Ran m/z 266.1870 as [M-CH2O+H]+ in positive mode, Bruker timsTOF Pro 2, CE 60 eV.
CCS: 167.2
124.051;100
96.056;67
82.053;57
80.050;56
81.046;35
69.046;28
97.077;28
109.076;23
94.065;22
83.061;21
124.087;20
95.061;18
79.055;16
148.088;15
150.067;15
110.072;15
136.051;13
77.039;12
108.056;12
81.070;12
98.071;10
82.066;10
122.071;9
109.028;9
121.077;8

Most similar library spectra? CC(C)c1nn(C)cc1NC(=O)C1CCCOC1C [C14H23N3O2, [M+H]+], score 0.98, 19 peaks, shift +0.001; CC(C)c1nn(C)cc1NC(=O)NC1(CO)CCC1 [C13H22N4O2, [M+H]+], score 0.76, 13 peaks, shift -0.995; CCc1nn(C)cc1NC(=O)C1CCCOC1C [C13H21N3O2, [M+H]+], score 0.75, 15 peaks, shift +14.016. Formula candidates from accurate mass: C15H25N3O3 (+2.4 ppm), C13H27F2N3S (+3.1 ppm), C9H26N7O2P (+5.9 ppm), C13H22FN7 (-6.0 ppm); 14 CHNOPSFCl formulas within 10 ppm. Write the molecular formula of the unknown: C15H25N3O3. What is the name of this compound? 6-(methoxymethyl)-2,2-dimethyl-4-[1-(propan-2-yl)-1H-imidazole-4-carbonyl]morpholine. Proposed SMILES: n1cn(C(C)C)cc1C(=O)N1CC(COC)OC(C)(C)C1.
